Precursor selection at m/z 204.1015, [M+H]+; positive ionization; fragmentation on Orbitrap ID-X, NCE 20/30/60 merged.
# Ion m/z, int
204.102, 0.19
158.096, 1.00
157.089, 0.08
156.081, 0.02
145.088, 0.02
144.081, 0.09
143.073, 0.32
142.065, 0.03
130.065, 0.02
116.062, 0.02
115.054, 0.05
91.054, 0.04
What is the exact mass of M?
203.0946
Parent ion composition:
C12H14NO2+
Note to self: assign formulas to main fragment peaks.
158.096 C11H12N+, 144.081 C10H10N+, 143.073 C10H9N+
Identify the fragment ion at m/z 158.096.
C11H12N+
What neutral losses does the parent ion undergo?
CH2O2 (formic acid (or H2O + CO)) to 158.096, C2H4O2 (acetic acid) to 144.081
Diagnostic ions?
130.065 = indolylmethyl (quinolinium)
Give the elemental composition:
C12H13NO2
In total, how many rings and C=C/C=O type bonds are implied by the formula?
7
Functional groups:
carboxylic acid, benzene ring, indole
Best-matching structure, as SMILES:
Cc1ccc2[nH]c(C)c(CC(=O)O)c2c1
